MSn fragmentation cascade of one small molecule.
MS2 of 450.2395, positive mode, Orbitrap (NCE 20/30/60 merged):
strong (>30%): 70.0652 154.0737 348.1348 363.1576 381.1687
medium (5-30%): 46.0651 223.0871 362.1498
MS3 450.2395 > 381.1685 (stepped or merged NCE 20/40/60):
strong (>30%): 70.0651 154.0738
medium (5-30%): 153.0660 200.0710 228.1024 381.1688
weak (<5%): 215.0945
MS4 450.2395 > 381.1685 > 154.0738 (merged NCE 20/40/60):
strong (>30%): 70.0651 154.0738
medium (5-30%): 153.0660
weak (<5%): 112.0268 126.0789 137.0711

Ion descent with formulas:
C26H32N3O4+ -(C5H9)-> C21H23N3O4+ -(C14H13NO2)-> C7H10N2O2+
By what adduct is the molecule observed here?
[M+H]+
Formula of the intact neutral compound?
C26H31N3O4
Q: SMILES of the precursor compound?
O=C1C2CCCN2C(=O)C2CC3(O)c4ccc5c(c4NC3(C(C)(C)C=C)N12)OC(C)(C)C=C5
